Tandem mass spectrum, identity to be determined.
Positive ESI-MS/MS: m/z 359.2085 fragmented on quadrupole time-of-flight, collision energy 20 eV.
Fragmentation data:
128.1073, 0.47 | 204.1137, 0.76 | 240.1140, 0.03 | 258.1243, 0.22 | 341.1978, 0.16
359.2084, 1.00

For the [M+H]+ case the neutral comes to 359.2085 - 1.0073 = 358.2012 Da.
At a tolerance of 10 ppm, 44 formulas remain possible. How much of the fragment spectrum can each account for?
C12H26N10OS +0.1 ppm, 100%
C19H26N4O3 +2.0 ppm, 100%
C17H31N2O4P -2.6 ppm, 100%
C18H31ClN2O3 -3.1 ppm, 100%
C13H27N8O2P +4.9 ppm, 100%
Coverage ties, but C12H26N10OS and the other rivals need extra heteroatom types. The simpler C19H26N4O3 is right (+2.0 ppm; RDBE 9).
Annotated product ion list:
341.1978 C19H25N4O2+, loss of water (H2O)
258.1243 C14H16N3O2+, loss of C5H11NO
240.1140 C14H14N3O+, loss of C5H13NO2
204.1137 C11H14N3O+, loss of C8H13NO2
128.1073 C7H14NO+, loss of C12H13N3O2
Structural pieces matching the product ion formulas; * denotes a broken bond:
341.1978 *CCCC(*)CNC(C)C(=O)Nc1c(C)n(C)n(-c2ccccc2)c1=O
258.1243 *C(C)C(=O)Nc1c(C)n(C)n(-c2ccccc2)c1=O
204.1137 *Nc1c(C)n(C)n(-c2ccccc2)c1=O
128.1073 *C(C)NCC1CCCO1
So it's Cc1c(NC(=O)C(C)NCC2CCCO2)c(=O)n(-c2ccccc2)n1C, which fits C19H26N4O3.
